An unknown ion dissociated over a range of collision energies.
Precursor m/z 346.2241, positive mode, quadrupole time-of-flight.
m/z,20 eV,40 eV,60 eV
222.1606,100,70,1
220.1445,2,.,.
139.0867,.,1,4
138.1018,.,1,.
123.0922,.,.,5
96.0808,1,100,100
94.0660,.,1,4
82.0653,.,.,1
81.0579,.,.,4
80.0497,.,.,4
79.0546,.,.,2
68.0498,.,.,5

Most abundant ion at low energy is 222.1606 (C12H20N3O+); at high energy it is 96.0808 (C6H10N+).
Ionization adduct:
[M+H]+
Fragment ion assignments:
222.1606 C12H20N3O+; 96.0808 C6H10N+
Which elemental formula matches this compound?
C18H27N5O2
What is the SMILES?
CC(C)(C)c1nc(CN2CCCCC2c2nnc(C3CCC3)o2)no1
